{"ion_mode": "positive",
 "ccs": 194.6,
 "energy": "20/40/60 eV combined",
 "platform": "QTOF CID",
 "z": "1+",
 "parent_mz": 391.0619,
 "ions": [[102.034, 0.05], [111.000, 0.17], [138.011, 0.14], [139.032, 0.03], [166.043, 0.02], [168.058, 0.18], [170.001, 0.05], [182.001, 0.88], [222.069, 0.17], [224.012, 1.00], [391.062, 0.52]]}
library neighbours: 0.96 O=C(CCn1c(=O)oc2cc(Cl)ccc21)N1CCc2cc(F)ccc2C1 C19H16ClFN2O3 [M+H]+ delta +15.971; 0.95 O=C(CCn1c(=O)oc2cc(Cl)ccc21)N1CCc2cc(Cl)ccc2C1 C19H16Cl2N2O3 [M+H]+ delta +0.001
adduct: [M+H]+
formula: C19H16Cl2N2O3
fragments: 224.012 C10H7ClNO3+; 222.069 C12H13ClNO+; 182.001 C8H5ClNO2+; 168.058 C9H11ClN+; 111.000 C6H4Cl+
groups: amide, benzene ring, aryl chloride
smiles: O=C(CCn1c(=O)oc2cc(Cl)ccc21)N1CCc2ccc(Cl)cc2C1
